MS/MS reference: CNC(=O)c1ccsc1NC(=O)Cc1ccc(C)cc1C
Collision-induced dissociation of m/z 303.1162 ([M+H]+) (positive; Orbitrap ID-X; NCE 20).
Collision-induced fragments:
strong (>30%): 272.0742
medium (5-30%): 119.0855 126.0008 157.0430
